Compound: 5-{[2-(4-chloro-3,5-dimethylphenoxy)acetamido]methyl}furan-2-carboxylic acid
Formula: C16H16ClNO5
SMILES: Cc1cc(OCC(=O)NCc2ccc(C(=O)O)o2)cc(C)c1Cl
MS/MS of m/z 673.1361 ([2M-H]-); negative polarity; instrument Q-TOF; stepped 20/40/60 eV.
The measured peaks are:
336.065/100 234.069/34 212.048/13 155.027/9 154.043/3
248.048/2
Ion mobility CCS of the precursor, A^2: 249.2
